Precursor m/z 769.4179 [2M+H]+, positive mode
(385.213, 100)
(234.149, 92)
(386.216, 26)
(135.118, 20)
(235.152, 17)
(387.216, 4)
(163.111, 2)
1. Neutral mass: 384.2049
2. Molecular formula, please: C22H28N2O4
3. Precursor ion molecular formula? C44H57N4O8+
4. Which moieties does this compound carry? ester; amide; methoxy; benzene ring
5. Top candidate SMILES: COC(=O)c1cccc(NC(=O)CCNC(=O)C23CC4CC(CC(C4)C2)C3)c1
6. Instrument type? Bruker timsTOF Pro 2
7. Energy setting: stepped 20/40/60 eV
8. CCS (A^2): 283.7
